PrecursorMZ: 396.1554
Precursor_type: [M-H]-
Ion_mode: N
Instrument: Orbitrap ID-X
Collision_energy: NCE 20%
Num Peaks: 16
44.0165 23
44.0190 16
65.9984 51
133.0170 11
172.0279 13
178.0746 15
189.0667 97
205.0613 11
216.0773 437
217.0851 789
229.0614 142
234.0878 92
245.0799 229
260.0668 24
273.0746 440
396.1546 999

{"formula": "C21H23N3O5", "name": "Navarixin", "smiles": "CCC(Nc1c(Nc2cccc(C(=O)N(C)C)c2O)c(=O)c1=O)c1ccc(C)o1"}
